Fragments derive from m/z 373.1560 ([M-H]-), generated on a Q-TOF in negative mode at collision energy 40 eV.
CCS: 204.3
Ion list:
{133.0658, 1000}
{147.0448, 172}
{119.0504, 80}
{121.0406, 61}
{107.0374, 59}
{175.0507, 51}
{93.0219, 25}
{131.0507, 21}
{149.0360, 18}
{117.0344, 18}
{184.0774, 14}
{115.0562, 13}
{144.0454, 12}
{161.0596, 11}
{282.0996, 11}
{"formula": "C23H22N2O3", "smiles": "O=C(NCc1ccnc(OCc2ccccc2)c1)C1COc2ccccc2C1"}
